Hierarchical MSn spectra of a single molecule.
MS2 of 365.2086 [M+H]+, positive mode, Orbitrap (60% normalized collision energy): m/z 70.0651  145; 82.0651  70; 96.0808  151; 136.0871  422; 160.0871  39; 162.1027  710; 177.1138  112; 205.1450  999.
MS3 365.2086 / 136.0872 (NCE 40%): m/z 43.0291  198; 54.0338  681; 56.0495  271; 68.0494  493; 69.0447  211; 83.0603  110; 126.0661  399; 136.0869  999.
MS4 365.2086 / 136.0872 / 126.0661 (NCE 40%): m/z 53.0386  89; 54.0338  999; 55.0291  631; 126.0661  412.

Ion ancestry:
C20H25N6O+, minus C13H15N3O gives C7H10N3+
formula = C20H24N6O
name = 3-(5-cyclopropyl-1H-1,2,4-triazol-3-yl)-1-[2-(3-phenyl-1,2,4-oxadiazol-5-yl)ethyl]piperidine
smiles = C1(c2nc(C3CCCN(CCc4nc(-c5ccccc5)no4)C3)n[nH]2)CC1
